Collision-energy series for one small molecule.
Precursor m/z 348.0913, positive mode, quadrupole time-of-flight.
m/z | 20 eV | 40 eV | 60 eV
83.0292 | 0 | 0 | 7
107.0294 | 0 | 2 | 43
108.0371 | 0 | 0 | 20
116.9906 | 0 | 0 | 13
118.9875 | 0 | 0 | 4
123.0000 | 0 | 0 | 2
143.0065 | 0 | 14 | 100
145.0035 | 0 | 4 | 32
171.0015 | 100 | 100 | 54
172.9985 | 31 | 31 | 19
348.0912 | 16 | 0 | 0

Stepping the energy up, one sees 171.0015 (C8H5ClFO+) lose its lead to 143.0065 (C7H5ClF+).
Q: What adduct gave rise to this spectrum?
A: [M+H]+
Q: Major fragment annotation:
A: 171.0015 C8H5ClFO+; 143.0065 C7H5ClF+; 108.0371 C7H5F+; 107.0294 C7H4F+
Q: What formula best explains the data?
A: C17H15ClFN3O2
Q: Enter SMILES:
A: Cc1ccc(-c2n[nH]c(NC(=O)c3ccc(C)c(Cl)c3F)c2C)o1
Q: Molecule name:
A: 3-chloro-2-fluoro-4-methyl-N-[4-methyl-3-(5-methylfuran-2-yl)-1H-pyrazol-5-yl]benzamide
